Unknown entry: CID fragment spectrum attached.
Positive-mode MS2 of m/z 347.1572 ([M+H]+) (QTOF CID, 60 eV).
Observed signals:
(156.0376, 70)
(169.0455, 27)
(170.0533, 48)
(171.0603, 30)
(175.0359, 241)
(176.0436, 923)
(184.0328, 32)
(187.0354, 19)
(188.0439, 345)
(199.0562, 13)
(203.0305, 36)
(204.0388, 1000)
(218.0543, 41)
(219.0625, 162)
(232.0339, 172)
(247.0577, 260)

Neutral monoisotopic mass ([M+H]+): 347.1572 - 1.0073 = 346.1499 Da
formula_candidates=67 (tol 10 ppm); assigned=C19H20F2N2O2; error=+1.8 ppm; rdbe=10
Which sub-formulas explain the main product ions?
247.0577 C14H9F2O2+, loss of C5H12N2
204.0388 C12H6F2O+, loss of C7H15N2O
188.0439 C12H6F2+, loss of C7H15N2O2
176.0436 C11H6F2+, loss of C8H15N2O2
175.0359 C11H5F2+, loss of C8H16N2O2
Fragments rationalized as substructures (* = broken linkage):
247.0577 *C(=O)c1ccc(-c2ccc(OC)cc2F)cc1F
204.0388 *Oc1ccc(-c2ccc(*)c(F)c2)c(F)c1
188.0439 *c1ccc(-c2ccc(*)c(F)c2)c(F)c1
Conclusion: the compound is COc1ccc(-c2ccc(C(=O)N3CCC(CN)C3)c(F)c2)c(F)c1, formula C19H20F2N2O2.
